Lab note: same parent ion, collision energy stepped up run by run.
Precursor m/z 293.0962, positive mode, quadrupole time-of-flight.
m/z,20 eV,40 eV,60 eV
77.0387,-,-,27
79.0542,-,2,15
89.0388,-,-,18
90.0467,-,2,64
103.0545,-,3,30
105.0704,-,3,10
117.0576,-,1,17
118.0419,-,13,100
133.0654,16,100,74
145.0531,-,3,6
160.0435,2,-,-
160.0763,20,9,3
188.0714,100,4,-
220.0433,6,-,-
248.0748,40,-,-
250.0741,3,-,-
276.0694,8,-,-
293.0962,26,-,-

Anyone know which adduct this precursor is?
[M+H]+
Which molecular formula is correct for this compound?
C14H16N2O3S
Please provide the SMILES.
COc1ccc(-c2nc(CSC(C)C(N)=O)co2)cc1
Identity:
2-({[2-(4-methoxyphenyl)-1,3-oxazol-4-yl]methyl}sulfanyl)propanamide
